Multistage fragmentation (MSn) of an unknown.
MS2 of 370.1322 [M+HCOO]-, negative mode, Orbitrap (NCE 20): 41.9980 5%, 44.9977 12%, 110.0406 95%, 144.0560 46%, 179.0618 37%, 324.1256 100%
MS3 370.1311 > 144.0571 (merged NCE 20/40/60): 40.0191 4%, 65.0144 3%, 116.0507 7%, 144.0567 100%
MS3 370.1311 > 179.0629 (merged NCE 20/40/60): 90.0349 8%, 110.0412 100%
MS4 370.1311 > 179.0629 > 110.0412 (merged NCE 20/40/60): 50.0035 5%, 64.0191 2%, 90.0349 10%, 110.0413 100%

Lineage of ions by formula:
C18H17FN5O3- -(C10H11FN2O3)-> C8H6N3-
C18H17FN5O3- -(C9H9N3O2)-> C9H8FN2O- -(C3H3NO)-> C6H5FN-
formula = C17H16FN5O
smiles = O=C(NCCn1ccc(-c2ccccn2)n1)Nc1ccc(F)cc1
